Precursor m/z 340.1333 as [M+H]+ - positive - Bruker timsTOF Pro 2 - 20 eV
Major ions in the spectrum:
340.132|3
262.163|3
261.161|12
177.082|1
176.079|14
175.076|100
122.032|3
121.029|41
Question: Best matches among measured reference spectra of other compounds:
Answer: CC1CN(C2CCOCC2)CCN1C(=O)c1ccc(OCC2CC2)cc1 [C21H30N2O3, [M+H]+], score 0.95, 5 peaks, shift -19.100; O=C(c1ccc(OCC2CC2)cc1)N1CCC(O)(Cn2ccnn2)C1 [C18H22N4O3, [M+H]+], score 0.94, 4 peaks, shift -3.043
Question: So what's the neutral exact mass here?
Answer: 339.1253
Question: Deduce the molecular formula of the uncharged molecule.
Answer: C15H21N3O4S
Question: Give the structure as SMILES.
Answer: NS(=O)(=O)N1CCN(C(=O)c2ccc(OCC3CC3)cc2)CC1
Question: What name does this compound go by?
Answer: 4-[4-(cyclopropylmethoxy)benzoyl]piperazine-1-sulfonamide
